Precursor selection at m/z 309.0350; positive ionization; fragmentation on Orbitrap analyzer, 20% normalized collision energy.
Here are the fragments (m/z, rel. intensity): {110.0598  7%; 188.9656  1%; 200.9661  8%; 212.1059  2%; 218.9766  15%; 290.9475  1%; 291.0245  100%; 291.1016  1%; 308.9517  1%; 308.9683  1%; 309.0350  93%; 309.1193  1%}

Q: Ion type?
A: [M+H]+
Q: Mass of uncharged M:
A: 308.0273
Q: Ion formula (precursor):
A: C12H14BrN4O+
Q: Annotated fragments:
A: 291.0245 C12H12BrN4+, 200.9661 C6H6BrN2O+
Q: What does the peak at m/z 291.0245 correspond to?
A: C12H12BrN4+
Q: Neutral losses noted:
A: H2O (water) to 291.0245
Q: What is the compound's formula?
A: C12H13BrN4O
Q: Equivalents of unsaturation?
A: 8
Q: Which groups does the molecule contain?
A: amide, pyridine, pyrazole, aryl bromide
Q: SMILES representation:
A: c1cccnc1CNC(=O)c1nn(C)c(C)c1Br
Q: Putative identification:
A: 4-bromo-1,5-dimethyl-N-(2-pyridinylmethyl)-1H-pyrazole-3-carboxamide
